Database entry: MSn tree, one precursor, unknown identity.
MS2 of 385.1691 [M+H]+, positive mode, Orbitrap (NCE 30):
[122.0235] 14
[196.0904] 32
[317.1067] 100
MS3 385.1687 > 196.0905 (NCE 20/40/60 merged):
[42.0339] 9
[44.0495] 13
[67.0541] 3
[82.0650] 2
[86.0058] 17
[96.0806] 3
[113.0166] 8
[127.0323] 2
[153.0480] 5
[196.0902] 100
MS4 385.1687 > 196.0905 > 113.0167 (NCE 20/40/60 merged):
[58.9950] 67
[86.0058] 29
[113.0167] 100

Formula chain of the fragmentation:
C20H25N4O2S+ -(C11H11NO2)-> C9H14N3S+ -(C5H9N)-> C4H5N2S+
Formula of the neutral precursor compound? C20H24N4O2S. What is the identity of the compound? 2-(cyclopentyloxy)-5-[5-(1,3-thiazol-2-yl)-octahydropyrrolo[3,4-c]pyrrole-2-carbonyl]pyridine. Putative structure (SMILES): O=C(c1ccc(OC2CCCC2)nc1)N1CC2CN(c3nccs3)CC2C1.
